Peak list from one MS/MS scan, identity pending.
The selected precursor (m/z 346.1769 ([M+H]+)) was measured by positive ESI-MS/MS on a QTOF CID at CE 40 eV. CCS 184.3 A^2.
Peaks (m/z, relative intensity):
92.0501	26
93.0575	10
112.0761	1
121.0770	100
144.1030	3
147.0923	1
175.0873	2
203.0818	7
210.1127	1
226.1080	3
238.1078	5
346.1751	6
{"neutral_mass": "345.1689", "fragments": "238.1078 C12H16NO4+; 203.0818 C11H11N2O2+; 121.0770 C7H9N2+; 93.0575 C6H7N+; 92.0501 C6H6N+", "formula": "C18H23N3O4", "groups": "ester; amide; lactam; methoxy; pyridine; piperidine", "smiles": "COC(=O)C1CCN(C(=O)C2CC(=O)N(Cc3ccccn3)C2)CC1"}
